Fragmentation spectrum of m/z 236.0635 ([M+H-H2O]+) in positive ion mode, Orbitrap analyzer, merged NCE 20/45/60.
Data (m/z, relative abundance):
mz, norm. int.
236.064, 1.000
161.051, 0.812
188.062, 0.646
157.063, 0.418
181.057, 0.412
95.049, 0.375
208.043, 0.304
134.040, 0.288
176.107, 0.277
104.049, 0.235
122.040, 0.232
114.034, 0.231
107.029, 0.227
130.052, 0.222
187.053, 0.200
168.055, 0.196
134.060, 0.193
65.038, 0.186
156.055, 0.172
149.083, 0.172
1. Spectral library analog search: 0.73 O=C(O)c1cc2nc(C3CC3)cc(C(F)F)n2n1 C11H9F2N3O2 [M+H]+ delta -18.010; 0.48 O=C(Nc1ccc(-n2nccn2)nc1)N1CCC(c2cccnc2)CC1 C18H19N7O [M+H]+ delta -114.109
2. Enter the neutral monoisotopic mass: 253.0663
3. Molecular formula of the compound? C11H9F2N3O2
4. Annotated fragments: 208.043 C10H6F2N2O+; 188.062 C10H7FN3+; 157.063 C9H7N3+
5. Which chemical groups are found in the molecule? carboxylic acid; pyrazole; pyrimidine
6. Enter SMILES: O=C(O)c1cnn2c(C(F)F)cc(C3CC3)nc12
